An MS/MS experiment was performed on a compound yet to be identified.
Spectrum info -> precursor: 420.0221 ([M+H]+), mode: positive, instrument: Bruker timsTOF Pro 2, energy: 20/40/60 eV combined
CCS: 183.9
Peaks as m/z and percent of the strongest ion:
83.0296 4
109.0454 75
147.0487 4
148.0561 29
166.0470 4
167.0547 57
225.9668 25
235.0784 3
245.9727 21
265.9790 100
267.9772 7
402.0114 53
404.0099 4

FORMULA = C17H14BrF4NO2
SMILES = O=C(Cc1ccc(F)cc1)NC(CO)c1ccc(Br)cc1C(F)(F)F
